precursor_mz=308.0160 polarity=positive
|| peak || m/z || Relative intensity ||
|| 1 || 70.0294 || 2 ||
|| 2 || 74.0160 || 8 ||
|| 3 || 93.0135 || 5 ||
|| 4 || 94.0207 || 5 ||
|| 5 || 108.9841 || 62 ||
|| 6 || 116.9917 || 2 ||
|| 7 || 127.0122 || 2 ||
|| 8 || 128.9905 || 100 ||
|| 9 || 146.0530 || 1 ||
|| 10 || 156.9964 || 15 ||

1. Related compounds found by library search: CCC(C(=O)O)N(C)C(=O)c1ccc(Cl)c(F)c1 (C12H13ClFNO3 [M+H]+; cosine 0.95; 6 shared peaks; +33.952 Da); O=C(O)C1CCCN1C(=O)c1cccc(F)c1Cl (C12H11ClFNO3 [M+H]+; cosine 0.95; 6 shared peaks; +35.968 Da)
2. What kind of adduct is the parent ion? [M+H]+
3. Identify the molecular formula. C11H11ClFNO4S
4. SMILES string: O=C(O)C1CCN(S(=O)(=O)c2cccc(Cl)c2F)C1
5. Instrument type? Bruker timsTOF Pro 2
6. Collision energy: 60 eV
7. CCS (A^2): 156.8
